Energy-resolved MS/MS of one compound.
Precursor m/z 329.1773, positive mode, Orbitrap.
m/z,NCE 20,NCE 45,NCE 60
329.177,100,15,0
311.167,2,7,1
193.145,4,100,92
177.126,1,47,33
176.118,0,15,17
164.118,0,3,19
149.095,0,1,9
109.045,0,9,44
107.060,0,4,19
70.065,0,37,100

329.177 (C18H22FN4O+) rules the low-energy spectrum, and 70.065 (C4H8N+) rules the high-energy one.
1. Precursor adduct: [M+H]+
2. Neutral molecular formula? C18H21FN4O
3. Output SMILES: C1CCN(c2cc(C)nc(CNC(=O)Cc3ccc(F)cc3)n2)C1
